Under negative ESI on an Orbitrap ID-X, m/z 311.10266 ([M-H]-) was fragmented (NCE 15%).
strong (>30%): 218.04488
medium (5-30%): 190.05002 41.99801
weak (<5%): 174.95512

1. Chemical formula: C17H16N2O4
2. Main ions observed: 218.04488 C11H8NO4-; 190.05002 C10H8NO3-; 41.99801 CNO-
3. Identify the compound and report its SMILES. O=C(NCC(O)c1ccc(-c2ccco2)o1)Nc1ccccc1
